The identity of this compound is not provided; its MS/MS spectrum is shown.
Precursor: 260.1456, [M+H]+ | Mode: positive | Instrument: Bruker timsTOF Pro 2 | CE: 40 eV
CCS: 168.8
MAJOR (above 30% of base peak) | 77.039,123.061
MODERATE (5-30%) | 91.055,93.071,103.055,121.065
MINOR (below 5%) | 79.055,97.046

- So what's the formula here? C16H18FNO
- 2D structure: Cc1cc(CNCc2ccc(CO)cc2)ccc1F
